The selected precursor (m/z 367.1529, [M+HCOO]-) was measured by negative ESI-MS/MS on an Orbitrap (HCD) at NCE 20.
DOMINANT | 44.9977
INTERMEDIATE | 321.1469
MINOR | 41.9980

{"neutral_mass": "322.1542", "candidate_formulas": "C11H23ClF4N4 (-0.1 ppm), C17H18N6O (+1.5 ppm), C16H22F4O2 (-2.8 ppm), C13H26N2O5S (-4.8 ppm); 21 CHNOPSFCl formulas within 5 ppm", "formula": "C17H18N6O", "fragments": "321.1469 C17H17N6O-", "diagnostic_ions": "41.9980 = cyanate", "smiles": "NC(=O)c1cnccc1N1CCC(c2nnc3ccccn23)CC1"}
